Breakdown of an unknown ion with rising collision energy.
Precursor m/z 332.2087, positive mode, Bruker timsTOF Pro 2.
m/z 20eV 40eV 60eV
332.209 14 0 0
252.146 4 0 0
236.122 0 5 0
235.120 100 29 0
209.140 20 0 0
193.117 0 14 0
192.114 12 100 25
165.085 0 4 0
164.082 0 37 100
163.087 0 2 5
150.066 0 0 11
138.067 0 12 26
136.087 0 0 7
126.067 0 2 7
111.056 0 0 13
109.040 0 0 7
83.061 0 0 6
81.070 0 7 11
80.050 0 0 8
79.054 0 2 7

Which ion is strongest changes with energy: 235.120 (C11H15N4O2+) at the low end, 164.082 (C8H10N3O+) at the high end.
ADDUCT: [M+H]+
FRAGMENTS: 235.120 C11H15N4O2+, 209.140 C10H17N4O+, 192.114 C10H14N3O+, 164.082 C8H10N3O+, 150.066 C7H8N3O+, 138.067 C6H8N3O+, 111.056 C5H7N2O+, 81.070 C6H9+
FORMULA: C17H25N5O2
SMILES: Cn1ccnc(N2CCCC(NC(=O)NC3C=CCCC3)C2)c1=O
